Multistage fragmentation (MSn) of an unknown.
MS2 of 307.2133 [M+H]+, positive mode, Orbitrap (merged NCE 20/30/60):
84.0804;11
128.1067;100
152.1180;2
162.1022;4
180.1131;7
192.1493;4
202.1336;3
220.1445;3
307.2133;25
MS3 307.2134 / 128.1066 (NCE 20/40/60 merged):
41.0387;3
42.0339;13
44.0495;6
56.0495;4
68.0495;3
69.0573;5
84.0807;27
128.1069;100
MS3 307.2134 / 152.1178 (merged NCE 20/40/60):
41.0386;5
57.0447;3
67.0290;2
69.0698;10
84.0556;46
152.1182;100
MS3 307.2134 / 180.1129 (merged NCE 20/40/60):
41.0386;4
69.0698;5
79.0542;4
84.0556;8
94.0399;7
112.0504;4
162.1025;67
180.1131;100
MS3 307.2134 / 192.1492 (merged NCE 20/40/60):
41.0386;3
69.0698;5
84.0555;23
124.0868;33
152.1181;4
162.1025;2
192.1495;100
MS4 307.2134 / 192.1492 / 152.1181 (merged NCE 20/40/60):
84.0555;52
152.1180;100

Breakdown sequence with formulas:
C16H27N4O2+, minus C9H13N3O gives C7H14NO+
C16H27N4O2+, minus C8H13NO2 gives C8H14N3+
C16H27N4O2+, minus C7H13NO gives C9H14N3O+
C16H27N4O2+, minus C5H9NO2 gives C11H18N3+, minus C3H4 gives C8H14N3+
Question: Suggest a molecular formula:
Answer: C16H26N4O2
Question: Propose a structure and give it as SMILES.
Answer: n1[nH]c(C2CCCC2)cc1NC(=O)C(C)(C)N1CCOCC1
